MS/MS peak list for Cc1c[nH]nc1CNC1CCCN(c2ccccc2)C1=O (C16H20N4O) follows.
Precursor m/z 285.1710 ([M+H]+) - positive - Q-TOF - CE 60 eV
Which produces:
[68.0497,11] C4H6N+
[70.0652,15] C4H8N+
[77.0387,25] C6H5+
[95.0607,100] C5H7N2+
[104.0500,29] C7H6N+
[117.0583,4] C8H7N+
[118.0650,6] C8H8N+
[130.0657,9] C9H8N+
[131.0727,8] C9H9N+
[144.0813,13] C10H10N+
[146.0970,63] C10H12N+
[173.1073,5] C11H13N2+
Collision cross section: 169.7
